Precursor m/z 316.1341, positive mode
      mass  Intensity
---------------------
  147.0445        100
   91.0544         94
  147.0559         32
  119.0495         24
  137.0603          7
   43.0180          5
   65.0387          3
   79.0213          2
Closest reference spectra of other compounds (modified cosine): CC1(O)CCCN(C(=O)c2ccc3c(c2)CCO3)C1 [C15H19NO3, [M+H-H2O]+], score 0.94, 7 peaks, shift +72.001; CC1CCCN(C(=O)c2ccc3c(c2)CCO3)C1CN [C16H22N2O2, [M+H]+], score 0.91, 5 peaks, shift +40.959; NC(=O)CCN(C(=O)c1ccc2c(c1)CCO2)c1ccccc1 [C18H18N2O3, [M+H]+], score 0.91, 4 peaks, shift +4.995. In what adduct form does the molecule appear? [M+H]+. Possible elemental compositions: C16H20F3NS (-0.1 ppm), C12H19FN5O2P (+2.5 ppm), C21H17NO2 (+2.8 ppm), C11H18FN7OS (-3.0 ppm), C11H24ClFN3O2P (-3.3 ppm); 23 CHNOPSFCl formulas within 5 ppm. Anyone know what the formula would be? C21H17NO2. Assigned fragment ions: 147.0445 C9H7O2+, 119.0495 C8H7O+, 91.0544 C7H7+, 43.0180 C2H3O+. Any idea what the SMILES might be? c1ccc(-c2ccccc2)c(NC(=O)c2ccc(C(C)=O)cc2)c1. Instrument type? Orbitrap ID-X. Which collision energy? NCE 60%.
